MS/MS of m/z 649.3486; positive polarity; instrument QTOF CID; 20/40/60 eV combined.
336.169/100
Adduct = [2M+Na]+
Formula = C18H23N3O2
